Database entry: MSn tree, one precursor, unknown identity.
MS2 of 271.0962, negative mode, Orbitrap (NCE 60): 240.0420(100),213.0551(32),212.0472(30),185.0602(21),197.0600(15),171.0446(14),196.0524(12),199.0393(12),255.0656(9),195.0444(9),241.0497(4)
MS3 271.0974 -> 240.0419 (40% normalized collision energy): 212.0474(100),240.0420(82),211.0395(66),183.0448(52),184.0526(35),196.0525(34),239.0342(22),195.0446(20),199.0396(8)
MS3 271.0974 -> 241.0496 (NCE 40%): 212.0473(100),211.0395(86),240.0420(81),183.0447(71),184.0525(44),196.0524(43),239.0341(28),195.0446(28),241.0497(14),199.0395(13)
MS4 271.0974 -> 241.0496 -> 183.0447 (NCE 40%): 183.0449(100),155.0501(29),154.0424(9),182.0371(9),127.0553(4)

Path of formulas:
C16H15O4- -(C2H7)-> C14H8O4-
C16H15O4- -(C2H6)-> C14H9O4- -(C2H2O2)-> C12H7O2-
Adduct	[M-H]-
Formula	C16H16O4
Np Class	Shikimates and Phenylpropanoids; Stilbenoids
Smiles	COc1cc(C=Cc2ccc(O)c(O)c2)cc(OC)c1
Name	3'-Hydroxypterostilbene
Reported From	Sphaerophysa salsula
